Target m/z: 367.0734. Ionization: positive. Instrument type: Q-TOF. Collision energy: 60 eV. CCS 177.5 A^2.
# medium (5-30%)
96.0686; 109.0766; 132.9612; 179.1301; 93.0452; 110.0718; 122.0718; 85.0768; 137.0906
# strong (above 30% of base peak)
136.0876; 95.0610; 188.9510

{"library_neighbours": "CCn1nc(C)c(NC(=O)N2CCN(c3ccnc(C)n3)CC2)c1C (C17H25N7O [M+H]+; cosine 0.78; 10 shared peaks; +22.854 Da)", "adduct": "[M+H]+", "formula": "C16H16Cl2N4O2", "fragments": "188.9510 C7H3Cl2O2+; 136.0876 C7H10N3+; 132.9612 C5H3Cl2+; 96.0686 C5H8N2+; 95.0610 C5H7N2+", "name": "3,5-dichloro-2-[4-(3-methylpyrazin-2-yl)piperazine-1-carbonyl]phenol", "smiles": "Cc1nccnc1N1CCN(C(=O)c2c(O)cc(Cl)cc2Cl)CC1"}
